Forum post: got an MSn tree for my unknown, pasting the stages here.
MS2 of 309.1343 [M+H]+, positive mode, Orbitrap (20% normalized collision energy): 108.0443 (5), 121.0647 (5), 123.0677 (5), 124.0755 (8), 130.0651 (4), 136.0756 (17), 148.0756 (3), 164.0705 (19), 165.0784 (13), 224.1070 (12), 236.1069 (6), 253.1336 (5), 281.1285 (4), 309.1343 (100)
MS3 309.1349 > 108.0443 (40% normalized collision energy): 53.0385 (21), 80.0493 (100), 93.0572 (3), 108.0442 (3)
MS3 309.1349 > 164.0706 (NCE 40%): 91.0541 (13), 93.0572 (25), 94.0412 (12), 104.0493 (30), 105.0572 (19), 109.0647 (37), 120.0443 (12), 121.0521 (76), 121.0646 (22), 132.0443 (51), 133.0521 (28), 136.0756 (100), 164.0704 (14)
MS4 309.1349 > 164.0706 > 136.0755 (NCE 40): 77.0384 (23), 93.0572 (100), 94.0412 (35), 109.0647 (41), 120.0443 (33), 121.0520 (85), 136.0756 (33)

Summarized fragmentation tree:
C17H17N4O2+ -(C11H11N3O)-> C6H6NO+
C17H17N4O2+ -(C8H7N3)-> C9H10NO2+ -(CO)-> C8H10NO+
FORMULA	C17H16N4O2
SMILES	COc1ccccc1NC(=O)Cn1cc(-c2ccccc2)nn1
